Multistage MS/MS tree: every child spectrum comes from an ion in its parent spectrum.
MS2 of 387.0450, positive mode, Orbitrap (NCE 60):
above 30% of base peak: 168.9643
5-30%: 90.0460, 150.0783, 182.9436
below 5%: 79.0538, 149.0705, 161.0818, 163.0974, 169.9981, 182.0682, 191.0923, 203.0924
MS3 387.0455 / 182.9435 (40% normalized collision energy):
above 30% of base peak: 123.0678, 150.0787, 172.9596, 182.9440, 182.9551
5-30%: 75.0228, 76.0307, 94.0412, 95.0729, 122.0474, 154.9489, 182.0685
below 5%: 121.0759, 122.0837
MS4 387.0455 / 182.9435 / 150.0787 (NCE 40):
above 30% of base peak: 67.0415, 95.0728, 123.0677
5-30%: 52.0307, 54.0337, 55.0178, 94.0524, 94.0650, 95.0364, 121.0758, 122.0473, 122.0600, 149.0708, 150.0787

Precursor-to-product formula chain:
C17H16BrN4O2+, minus C10H12N4O gives C7H4BrO+
{"adduct": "[M+H]+", "formula": "C17H15BrN4O2", "smiles": "O=C(Cn1c2c(c(=O)n3ncnc13)CCCC2)c1ccc(Br)cc1"}
